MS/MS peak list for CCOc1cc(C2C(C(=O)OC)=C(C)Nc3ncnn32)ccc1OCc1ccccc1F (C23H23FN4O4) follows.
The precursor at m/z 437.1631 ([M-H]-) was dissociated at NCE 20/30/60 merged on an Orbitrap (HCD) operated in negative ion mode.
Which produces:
{"peaks": [[328.1162,100],[297.0978,56,"C15H13N4O3-"],[299.0772,32,"C14H11N4O4-"],[239.0557,29],[240.0635,29],[268.0583,28],[191.0561,21,"C8H7N4O2-"],[313.0929,18,"C15H13N4O4-"],[437.1620,17,"C23H22FN4O4-"],[269.1027,15,"C14H13N4O2-"],[267.0502,11],[269.0664,9,"C13H9N4O3-"],[211.0609,8,"C11H7N4O-"],[223.0609,7],[212.0688,6],[283.0815,4,"C14H11N4O3-"],[133.0515,3,"C6H5N4-"],[327.1084,3,"C16H15N4O4-"],[147.0666,3],[163.0617,3,"C7H7N4O-"]]}
